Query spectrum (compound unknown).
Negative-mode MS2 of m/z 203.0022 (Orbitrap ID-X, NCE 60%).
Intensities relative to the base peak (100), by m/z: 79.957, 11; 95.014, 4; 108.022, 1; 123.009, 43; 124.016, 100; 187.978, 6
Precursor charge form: [M-H]-
Chemical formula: C7H8O5S
Can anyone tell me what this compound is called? 4-hydroxy-3-methoxybenzenesulfonic acid
Top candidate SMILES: c1cc(S(=O)(=O)O)cc(OC)c1O
